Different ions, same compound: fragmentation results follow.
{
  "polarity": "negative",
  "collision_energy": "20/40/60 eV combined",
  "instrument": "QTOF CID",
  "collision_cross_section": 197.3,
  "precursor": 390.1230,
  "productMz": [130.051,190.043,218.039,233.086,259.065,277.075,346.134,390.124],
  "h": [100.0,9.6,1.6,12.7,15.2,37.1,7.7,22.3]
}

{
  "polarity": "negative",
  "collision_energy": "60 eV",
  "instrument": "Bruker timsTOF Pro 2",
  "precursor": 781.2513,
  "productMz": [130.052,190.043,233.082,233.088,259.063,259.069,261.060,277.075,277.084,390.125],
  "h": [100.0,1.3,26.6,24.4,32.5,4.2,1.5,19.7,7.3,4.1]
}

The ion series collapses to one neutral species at 391.1303 from 390.1230 as [M-H]-, 391.1293 from 781.2513 as [2M-H]-.
Predicted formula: C19H22ClN3O4
What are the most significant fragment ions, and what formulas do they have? from the [M-H]- precursor, 346.134 C18H21ClN3O2-, 259.065 C14H12ClN2O-, 233.086 C13H14ClN2-, 190.043 C11H9ClN-, 130.051 C5H8NO3-
Resolved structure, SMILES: Cc1ccc(-n2nc(C)c(CC(=O)N3CCOCC3C(=O)O)c2C)cc1Cl
